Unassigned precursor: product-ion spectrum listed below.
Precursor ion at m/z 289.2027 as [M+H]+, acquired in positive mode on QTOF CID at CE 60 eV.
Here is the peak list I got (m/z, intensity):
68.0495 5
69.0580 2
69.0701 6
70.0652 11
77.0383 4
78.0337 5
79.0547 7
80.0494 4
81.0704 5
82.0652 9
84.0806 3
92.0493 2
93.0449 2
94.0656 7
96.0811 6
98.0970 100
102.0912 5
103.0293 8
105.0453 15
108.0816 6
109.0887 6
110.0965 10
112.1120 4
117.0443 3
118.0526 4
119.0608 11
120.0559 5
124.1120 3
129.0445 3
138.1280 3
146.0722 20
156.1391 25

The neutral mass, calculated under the [M+H]+ assumption, is 289.2027 - 1.0073 = 288.1954 Da.
Accurate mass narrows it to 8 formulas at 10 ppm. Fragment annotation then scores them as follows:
C16H24N4O +1.4 ppm, 100%
C13H25FN4O2 -2.5 ppm, 80%
C14H29N2O2P -4.3 ppm, 80%
C15H29ClN2O -4.9 ppm, 73%
C9H21FN10 +6.8 ppm, 69%
Most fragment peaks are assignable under C16H24N4O, so it is kept (+1.4 ppm, RDBE 7).
Fragment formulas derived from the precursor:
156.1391 C9H18NO+, loss of C7H7N3
146.0722 C8H8N3+, loss of C8H17NO
119.0608 C7H7N2+, loss of C9H18N2O
110.0965 C7H12N+, loss of C9H13N3O
105.0453 C6H5N2+, loss of C10H20N2O
98.0970 C6H12N+, loss of C10H13N3O
70.0652 C4H8N+, loss of C12H17N3O
Each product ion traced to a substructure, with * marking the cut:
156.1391 *CC1CCN(CC(C)O)CC1
146.0722 *CN(C)c1ncccc1C#N
119.0608 *CN(C)c1ncccc1*
110.0965 *CC1CCN(C*)CC1
Structure: CC(O)CN1CCC(CN(C)c2ncccc2C#N)CC1 (C16H24N4O).
